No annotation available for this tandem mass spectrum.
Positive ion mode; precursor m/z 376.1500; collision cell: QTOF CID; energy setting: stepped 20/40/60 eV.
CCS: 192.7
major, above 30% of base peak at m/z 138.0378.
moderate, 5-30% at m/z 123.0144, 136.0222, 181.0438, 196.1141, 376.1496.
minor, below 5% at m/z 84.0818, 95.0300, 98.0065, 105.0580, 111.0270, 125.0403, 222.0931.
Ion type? [M+H]+
Which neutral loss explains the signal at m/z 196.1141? C8H8N2OS
Any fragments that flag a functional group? 84.0818 = tetrahydropyridinium (piperidine type)
Assigned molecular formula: C19H22FN3O2S
Connectivity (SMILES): O=C(NC(c1nccs1)C1CC1)N1CCC(Oc2ccc(F)cc2)CC1
